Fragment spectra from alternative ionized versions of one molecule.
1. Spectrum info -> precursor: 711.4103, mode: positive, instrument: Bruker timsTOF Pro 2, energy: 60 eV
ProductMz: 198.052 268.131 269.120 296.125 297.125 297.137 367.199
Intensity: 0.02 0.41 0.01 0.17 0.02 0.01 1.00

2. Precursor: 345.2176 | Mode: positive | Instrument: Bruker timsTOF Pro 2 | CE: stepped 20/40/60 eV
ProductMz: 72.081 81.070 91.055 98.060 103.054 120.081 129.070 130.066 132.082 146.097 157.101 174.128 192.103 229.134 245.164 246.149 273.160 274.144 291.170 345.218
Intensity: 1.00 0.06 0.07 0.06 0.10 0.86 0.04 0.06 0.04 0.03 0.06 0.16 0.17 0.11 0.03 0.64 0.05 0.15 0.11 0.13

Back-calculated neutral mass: 344.2105 from 711.4103 as [2M+Na]+, 344.2103 from 345.2176 as [M+H]+.
{"formula": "C20H28N2O3", "fragments": "from the [M+H]+ precursor, 246.149 C15H20NO2+, 192.103 C11H14NO2+, 174.128 C12H16N+, 120.081 C8H10N+, 72.081 C4H10N+", "smiles": "CC(OCC1CC1)C(=O)NC(Cc1ccccc1)C(=O)N1CCCC1"}
